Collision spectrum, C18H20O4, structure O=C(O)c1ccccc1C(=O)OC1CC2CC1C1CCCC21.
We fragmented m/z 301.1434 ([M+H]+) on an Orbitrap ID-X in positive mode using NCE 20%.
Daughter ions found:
over 30% | 135.1165 [C10H15+] 149.0230 [C8H5O3+] 167.0337 [C8H7O4+]
up to 5% | 67.0540 [C5H7+]
